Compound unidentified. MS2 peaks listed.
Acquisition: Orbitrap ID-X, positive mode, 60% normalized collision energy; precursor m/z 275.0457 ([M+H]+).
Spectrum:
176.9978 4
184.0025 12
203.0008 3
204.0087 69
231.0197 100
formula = C11H9F3N2OS
smiles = OC1CN(c2nc3cc(C(F)(F)F)ccc3s2)C1
